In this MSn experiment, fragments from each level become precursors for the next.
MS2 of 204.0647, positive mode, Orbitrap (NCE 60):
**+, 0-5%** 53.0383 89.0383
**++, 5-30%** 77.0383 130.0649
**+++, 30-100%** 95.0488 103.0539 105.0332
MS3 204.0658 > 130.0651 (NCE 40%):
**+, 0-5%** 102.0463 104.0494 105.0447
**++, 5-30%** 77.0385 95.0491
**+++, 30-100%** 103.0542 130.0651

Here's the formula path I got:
C11H10NO3+ -(C2H2O3)-> C9H8N+
1. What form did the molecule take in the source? [M+H]+
2. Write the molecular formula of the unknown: C11H9NO3
3. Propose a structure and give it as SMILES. C(=O)(O)c1nc(C)oc1-c1ccccc1
